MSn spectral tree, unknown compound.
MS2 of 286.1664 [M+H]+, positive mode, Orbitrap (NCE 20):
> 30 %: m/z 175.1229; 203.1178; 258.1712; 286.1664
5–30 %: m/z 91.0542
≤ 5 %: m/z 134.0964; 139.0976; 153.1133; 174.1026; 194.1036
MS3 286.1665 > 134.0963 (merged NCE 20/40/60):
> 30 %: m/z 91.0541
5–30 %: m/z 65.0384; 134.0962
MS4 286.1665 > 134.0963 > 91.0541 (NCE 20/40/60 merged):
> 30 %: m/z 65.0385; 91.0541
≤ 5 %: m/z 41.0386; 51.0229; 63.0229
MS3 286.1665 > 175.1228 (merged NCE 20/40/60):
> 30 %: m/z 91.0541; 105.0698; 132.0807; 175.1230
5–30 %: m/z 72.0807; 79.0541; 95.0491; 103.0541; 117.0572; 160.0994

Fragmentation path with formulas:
C15H20N5O+ -(C6H8N4O)-> C9H12N+ -(C2H5N)-> C7H7+
C15H20N5O+ -(C4H5N3O)-> C11H15N2+
Neutral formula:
C15H19N5O
Molecular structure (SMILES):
Cn1ncnc1CN1CCN(Cc2ccccc2)C(=O)C1
